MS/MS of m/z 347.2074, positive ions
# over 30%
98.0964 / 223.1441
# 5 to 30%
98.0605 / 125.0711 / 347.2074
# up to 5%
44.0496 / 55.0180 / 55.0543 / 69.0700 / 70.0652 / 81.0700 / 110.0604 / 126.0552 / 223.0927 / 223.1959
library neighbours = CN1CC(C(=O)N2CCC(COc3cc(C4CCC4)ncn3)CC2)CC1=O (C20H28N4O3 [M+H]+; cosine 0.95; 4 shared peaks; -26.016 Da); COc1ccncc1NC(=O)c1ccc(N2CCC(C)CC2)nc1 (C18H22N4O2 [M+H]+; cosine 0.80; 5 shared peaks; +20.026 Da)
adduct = [M+H]+
candidate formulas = C18H34O2S2 (+0.3 ppm), C18H26N4O3 (-1.1 ppm), C10H28ClFN8O2 (-1.9 ppm), C11H26N10OS (-3.0 ppm), C13H29F3N4OS (-3.7 ppm); 16 CHNOPSFCl formulas within 5 ppm
formula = C18H26N4O3
fragments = 223.1441 C12H19N2O2+, 125.0711 C6H9N2O+, 98.0964 C6H12N+, 98.0605 C5H8NO+
smiles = Cc1ncnc(OCC2CCN(C(=O)C3CCC(=O)NC3)CC2)c1C
instrument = Orbitrap ID-X
collision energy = NCE 20/30/60 merged
